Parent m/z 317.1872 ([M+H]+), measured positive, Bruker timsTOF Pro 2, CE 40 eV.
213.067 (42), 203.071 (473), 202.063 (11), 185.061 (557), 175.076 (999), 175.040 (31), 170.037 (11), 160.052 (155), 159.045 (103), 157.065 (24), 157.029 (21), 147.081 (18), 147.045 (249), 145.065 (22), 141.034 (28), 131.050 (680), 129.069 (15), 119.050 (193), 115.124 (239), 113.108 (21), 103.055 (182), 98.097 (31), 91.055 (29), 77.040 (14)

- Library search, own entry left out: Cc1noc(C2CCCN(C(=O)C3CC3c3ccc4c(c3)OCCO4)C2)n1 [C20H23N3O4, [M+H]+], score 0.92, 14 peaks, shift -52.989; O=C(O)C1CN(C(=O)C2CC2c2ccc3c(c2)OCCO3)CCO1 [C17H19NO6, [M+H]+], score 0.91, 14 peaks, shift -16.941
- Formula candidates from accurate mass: C16H29O4P (-1.3 ppm), C18H24N2O3 (+3.9 ppm), C13H22F2N6O (-7.6 ppm); 26 CHNOPSFCl formulas within 10 ppm
- Deduce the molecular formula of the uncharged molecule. C18H24N2O3
- Canonical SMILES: CC1CN(C(=O)C2CC2c2ccc3c(c2)OCCO3)CC(C)N1
